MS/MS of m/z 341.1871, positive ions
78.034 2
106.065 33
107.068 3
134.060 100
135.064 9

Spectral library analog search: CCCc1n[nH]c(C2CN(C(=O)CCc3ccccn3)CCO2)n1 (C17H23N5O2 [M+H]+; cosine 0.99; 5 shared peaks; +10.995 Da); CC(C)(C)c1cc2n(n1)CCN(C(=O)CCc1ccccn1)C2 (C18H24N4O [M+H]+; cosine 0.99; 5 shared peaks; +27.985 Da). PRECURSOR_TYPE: [M+H]+. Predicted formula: C20H24N2O3. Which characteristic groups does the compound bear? amide; methoxy; benzene ring; pyridine. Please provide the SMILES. C1Cc2cc(OC)c(OC)cc2CCN1C(=O)CCc1ccccn1. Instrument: Bruker timsTOF Pro 2. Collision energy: 40 eV. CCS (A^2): 170.1.
